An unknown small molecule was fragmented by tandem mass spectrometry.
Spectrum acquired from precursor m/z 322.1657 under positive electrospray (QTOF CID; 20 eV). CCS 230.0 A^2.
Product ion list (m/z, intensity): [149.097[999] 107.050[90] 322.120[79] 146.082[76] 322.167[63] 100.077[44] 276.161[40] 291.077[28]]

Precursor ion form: [M+H]+
Top-ranked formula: C17H23NO5
Does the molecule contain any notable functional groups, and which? carboxylic acid; amide; phenol; benzene ring; morpholine
Which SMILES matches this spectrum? CC(C)(Cc1ccc(O)cc1)C(=O)N1CCOC(C)(C(=O)O)C1
